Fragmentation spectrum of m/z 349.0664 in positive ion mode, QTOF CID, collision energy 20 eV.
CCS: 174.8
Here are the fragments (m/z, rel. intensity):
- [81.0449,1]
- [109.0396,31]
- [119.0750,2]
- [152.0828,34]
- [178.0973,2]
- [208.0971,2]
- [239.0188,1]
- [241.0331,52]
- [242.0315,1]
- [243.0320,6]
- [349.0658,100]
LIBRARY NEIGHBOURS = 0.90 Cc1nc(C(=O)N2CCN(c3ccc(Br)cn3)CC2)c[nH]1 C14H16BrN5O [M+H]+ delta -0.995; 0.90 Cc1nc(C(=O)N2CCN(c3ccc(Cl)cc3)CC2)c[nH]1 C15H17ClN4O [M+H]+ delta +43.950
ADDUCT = [M+H]+
NEUTRAL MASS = 348.0586
FORMULA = C15H17BrN4O
FRAGMENTS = 241.0331 C10H14BrN2+; 152.0828 C7H10N3O+; 109.0396 C5H5N2O+
SMILES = Cc1nc(C(=O)N2CCN(c3cccc(Br)c3)CC2)c[nH]1
